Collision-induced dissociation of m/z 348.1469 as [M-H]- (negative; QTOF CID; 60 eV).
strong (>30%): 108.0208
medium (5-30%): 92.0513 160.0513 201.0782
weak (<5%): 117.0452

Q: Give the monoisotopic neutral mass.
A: 349.1539
Q: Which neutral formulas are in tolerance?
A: C19H19N5O2 (+0.9 ppm), C14H27F4NS2 (+5.9 ppm), C8H25Cl2N9O2 (+9.6 ppm); 54 CHNOPSFCl formulas within 10 ppm
Q: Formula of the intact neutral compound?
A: C19H19N5O2
Q: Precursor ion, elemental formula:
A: C19H18N5O2-
Q: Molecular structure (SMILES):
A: NC(=O)Nc1cccc(C(=O)Nc2ccnn2CCc2ccccc2)c1
Q: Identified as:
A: 3-(carbamoylamino)-N-[1-(2-phenylethyl)-1H-pyrazol-5-yl]benzamide
